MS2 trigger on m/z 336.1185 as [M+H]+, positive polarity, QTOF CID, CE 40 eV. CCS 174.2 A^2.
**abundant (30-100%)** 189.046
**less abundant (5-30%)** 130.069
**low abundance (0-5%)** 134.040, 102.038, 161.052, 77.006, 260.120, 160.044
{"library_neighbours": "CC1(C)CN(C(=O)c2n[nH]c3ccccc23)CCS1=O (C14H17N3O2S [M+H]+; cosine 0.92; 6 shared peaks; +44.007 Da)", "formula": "C16H18FN3O2S", "fragments": "189.046 C10H6FN2O+; 130.069 C6H12NS+", "groups": "amide, benzene ring, pyrazole, aryl fluoride", "smiles": "CC1(C)CN(C(=O)c2ccn(-c3ccc(F)cc3)n2)CCS1=O", "name": "4-[1-(4-fluorophenyl)-1H-pyrazole-3-carbonyl]-2,2-dimethyl-1lambda4-thiomorpholin-1-one"}
